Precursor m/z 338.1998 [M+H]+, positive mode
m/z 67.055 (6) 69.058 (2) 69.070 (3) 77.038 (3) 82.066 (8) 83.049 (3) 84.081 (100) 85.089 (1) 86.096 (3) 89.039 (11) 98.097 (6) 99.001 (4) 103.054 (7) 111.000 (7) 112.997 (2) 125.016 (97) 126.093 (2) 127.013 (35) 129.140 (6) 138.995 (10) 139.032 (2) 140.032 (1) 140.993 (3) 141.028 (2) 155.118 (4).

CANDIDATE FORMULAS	C15H31NO5S (+0.7 ppm), C18H28ClN3O (+1.3 ppm), C14H29FN3O3P (-1.6 ppm), C17H28N3O2P (+1.8 ppm), C17H33Cl2NO (-4.1 ppm); 23 CHNOPSFCl formulas within 10 ppm
FORMULA	C18H28ClN3O
FRAGMENTS	125.016 C7H6Cl+, 111.000 C6H4Cl+, 103.054 C8H7+, 84.081 C5H10N+, 82.066 C5H8N+
GROUPS	tertiary amine, urea, benzene ring, pyrrolidine, aryl chloride
SMILES	CN(C)CC1CCN(C(=O)NCC(C)(C)c2ccccc2Cl)C1
INSTRUMENT	Bruker timsTOF Pro 2
COLLISION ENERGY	60 eV
CCS	174.8
